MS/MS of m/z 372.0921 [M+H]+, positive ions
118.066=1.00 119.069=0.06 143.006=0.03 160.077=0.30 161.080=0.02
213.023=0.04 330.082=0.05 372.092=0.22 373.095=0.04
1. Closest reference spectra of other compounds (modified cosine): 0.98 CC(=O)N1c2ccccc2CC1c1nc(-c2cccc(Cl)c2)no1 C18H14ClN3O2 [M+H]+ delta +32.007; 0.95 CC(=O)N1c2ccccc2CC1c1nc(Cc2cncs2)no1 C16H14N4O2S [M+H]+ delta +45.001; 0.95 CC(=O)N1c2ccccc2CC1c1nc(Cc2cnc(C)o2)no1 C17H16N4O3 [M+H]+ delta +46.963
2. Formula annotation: C19H15ClFN3O2
3. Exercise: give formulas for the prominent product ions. 330.082 C17H14ClFN3O+, 213.023 C9H7ClFN2O+, 118.066 C8H8N+
4. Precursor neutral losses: C2H2O (ketene) to 330.082
5. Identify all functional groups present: amide, benzene ring, aryl fluoride, aryl chloride
6. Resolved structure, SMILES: CC(=O)N1c2ccccc2CC1c1nc(Cc2ccc(F)cc2Cl)no1
7. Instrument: Bruker timsTOF Pro 2
8. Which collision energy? 20 eV
9. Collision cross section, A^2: 178.7
